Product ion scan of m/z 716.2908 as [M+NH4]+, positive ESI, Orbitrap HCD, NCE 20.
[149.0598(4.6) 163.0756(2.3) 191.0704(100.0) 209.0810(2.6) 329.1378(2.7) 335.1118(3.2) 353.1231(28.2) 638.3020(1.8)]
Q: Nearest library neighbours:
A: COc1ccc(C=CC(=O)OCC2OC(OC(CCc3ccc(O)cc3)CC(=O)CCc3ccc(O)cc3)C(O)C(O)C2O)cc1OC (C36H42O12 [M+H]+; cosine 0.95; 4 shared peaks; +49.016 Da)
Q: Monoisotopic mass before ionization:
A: 698.2575
Q: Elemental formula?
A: C36H42O14
Q: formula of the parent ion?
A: C36H46NO14+
Q: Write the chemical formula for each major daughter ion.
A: 353.1231 C17H21O8+, 335.1118 C17H19O7+, 191.0704 C11H11O3+, 149.0598 C9H9O2+
Q: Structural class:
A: Phenylpropanoids and polyketides > Diarylheptanoids > Linear diarylheptanoids
Q: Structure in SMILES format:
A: COc1ccc(C=CC(=O)OCC2OC(OC(CCc3ccc(O)c(O)c3)CC(=O)CCc3ccc(O)c(O)c3)C(O)C(O)C2O)cc1OC
